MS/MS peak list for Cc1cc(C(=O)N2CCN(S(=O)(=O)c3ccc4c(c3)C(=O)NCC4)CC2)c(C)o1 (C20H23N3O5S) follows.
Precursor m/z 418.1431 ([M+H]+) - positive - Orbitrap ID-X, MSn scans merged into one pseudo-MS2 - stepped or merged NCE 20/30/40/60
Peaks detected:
Large	43.0179 123.0439
Medium	53.0386 81.0334
Small	95.0491
